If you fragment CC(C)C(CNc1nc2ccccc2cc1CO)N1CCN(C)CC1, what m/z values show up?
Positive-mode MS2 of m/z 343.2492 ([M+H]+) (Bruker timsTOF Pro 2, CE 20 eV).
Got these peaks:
MZ,Int.
169.171,0.117
187.087,0.040
225.140,0.064
243.150,0.861
343.250,1.000
CCS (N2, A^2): 181.9
